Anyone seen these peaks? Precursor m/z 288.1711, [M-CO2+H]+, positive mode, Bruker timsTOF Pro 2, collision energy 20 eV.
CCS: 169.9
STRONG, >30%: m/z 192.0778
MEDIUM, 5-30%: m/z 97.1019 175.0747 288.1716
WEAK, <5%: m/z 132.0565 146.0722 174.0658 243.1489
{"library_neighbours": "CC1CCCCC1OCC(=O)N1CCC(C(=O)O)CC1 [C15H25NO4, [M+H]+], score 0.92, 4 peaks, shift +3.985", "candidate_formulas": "C17H21N3O4 (+1.3 ppm), C13H25F3NO3P (+3.7 ppm), C12H22ClN7O2 (+3.9 ppm), C13H27ClFNO5 (-7.6 ppm), C14H25N3O4S (-8.8 ppm); 43 CHNOPSFCl formulas within 10 ppm", "formula": "C17H21N3O4", "smiles": "COCCC1(C(=O)Nc2ccc(OCc3noc(C)n3)cc2)CC1"}
